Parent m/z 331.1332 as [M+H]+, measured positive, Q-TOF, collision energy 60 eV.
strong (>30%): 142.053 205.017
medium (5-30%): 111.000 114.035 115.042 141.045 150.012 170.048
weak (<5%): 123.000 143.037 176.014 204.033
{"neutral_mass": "330.1247", "formula": "C17H19ClN4O", "smiles": "O=C(c1ccn(-c2cccc(Cl)c2)n1)N1CCN(C2CC2)CC1"}
